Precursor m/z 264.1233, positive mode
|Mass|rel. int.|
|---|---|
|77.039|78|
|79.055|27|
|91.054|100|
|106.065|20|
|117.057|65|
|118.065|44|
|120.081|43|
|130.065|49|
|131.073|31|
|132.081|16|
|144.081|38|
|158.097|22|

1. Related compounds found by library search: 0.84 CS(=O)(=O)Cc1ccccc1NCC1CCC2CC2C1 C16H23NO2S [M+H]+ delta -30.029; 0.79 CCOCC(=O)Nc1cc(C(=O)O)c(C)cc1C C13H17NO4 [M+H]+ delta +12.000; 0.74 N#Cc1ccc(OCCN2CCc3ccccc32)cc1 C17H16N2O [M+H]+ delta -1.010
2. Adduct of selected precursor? [M+H]+
3. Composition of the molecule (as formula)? C14H17NO4
4. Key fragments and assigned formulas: 130.065 C9H8N+, 118.065 C8H8N+, 117.057 C8H7N+, 91.054 C7H7+, 77.039 C6H5+
5. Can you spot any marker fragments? 77.039 = phenyl
6. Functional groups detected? carboxylic acid, amide, benzene ring
7. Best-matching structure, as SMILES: c1(C(=O)O)cccc(N(C)C(=O)C2CCOC2)c1C
8. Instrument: Bruker timsTOF Pro 2
9. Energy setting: 60 eV
10. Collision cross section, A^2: 158.1
